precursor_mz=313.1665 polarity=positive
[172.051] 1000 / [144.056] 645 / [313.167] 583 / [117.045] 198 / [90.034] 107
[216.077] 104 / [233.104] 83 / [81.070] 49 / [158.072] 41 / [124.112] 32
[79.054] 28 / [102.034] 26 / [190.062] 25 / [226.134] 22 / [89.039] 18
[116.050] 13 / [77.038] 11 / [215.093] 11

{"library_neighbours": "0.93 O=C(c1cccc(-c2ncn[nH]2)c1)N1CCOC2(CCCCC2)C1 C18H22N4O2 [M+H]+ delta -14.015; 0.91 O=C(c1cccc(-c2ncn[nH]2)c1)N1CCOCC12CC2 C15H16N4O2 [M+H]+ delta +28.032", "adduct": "[M+H]+", "formula": "C17H20N4O2", "fragments": "172.051 C9H6N3O+; 144.056 C8H6N3+; 90.034 C6H4N+", "groups": "amide; benzene ring; morpholine", "smiles": "O=C(c1cccc(-c2ncn[nH]2)c1)N1CCOC2(CCCC2)C1", "instrument": "Bruker timsTOF Pro 2", "collision_energy": "stepped 20/40/60 eV", "ccs": "175.6"}
